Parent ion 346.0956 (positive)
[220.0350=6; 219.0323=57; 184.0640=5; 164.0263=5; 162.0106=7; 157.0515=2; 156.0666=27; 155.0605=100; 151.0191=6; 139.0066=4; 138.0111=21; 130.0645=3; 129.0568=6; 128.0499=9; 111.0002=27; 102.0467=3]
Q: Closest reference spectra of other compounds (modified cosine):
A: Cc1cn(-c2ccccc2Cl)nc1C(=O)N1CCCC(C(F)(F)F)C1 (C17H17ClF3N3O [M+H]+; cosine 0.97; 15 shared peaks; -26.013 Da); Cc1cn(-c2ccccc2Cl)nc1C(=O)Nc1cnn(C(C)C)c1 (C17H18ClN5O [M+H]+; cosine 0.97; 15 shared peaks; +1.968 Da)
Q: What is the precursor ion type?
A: [M+H-NH3]+
Q: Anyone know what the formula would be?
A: C17H19ClN4O3
Q: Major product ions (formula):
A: 219.0323 C11H8ClN2O+; 155.0605 C10H7N2+; 111.0002 C6H4Cl+
Q: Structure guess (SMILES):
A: C1COC(C)C(C(N)=O)N1C(=O)c1nn(-c2ccccc2Cl)cc1C
Q: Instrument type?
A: Bruker timsTOF Pro 2
Q: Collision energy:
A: 60 eV
Q: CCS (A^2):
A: 179.2
